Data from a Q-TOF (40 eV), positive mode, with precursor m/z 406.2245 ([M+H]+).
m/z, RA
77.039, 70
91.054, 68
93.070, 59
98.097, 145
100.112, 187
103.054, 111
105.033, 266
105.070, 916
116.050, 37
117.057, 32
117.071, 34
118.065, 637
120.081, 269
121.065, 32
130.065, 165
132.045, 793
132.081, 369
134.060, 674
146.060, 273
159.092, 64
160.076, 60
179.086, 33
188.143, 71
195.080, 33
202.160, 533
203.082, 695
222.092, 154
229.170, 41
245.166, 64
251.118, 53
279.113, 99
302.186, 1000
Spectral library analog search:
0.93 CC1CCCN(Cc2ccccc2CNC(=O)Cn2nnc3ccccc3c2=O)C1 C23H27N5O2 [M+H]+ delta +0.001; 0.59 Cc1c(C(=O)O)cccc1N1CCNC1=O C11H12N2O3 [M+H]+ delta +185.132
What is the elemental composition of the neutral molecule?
C23H27N5O2
Major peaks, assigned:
202.160 C14H20N+; 146.060 C9H8NO+; 134.060 C8H8NO+; 132.081 C9H10N+; 132.045 C8H6NO+; 120.081 C8H10N+; 118.065 C8H8N+; 105.070 C8H9+
Structure, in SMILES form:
CC1CCCCN1Cc1ccccc1CNC(=O)Cn1nnc2ccccc2c1=O
